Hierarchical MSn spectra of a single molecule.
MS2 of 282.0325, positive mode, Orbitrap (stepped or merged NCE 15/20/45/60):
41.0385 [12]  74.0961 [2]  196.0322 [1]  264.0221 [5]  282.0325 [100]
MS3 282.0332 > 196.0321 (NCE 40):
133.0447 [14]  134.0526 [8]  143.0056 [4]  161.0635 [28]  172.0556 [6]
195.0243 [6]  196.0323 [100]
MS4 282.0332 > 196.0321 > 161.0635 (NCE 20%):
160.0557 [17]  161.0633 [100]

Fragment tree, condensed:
C13H10ClFNO3+ -(C3H2O3)-> C10H8ClFN+ -(Cl)-> C10H8FN+
Q: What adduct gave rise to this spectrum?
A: [M+H]+
Q: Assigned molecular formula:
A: C13H9ClFNO3
Q: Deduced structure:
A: O=C(O)c1cn(C2CC2)c2cc(Cl)c(F)cc2c1=O
